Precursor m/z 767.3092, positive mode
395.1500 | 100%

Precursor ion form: [2M+Na]+. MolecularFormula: C19H21FN4O3. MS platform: Bruker timsTOF Pro 2. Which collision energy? 60 eV. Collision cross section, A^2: 283.4.
